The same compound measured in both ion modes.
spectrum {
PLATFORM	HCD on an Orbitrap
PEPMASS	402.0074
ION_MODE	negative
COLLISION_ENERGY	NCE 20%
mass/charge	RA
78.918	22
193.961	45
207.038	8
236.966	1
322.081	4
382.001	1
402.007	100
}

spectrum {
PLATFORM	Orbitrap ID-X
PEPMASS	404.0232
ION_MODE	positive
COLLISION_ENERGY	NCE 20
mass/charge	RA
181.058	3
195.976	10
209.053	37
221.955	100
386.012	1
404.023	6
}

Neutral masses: 403.0147 from 402.0074 as [M-H]-, 403.0159 from 404.0232 as [M+H]+.
Top-ranked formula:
C15H13BrF3N3O2
Key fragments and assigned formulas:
from the [M+H]+ precursor, 221.955 C9H5BrNO+, 209.053 C7H8F3N2O2+, 195.976 C8H7BrN+
Structure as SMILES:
O=C(NC1CCN(CC(F)(F)F)C1=O)c1[nH]c2ccccc2c1Br
Any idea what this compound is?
3-bromo-N-[2-oxo-1-(2,2,2-trifluoroethyl)pyrrolidin-3-yl]-1H-indole-2-carboxamide
